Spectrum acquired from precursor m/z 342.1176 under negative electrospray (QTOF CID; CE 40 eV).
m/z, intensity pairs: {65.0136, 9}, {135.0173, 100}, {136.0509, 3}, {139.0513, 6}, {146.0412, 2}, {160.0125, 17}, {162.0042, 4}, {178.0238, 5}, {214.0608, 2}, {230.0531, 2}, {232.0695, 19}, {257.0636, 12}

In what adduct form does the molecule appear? [M-H]-. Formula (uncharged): C14H16F3N5O2. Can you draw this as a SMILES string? c1(C2CC2)noc(C(NC(=O)c2cc(C(F)(F)F)n[nH]2)C(C)C)n1.
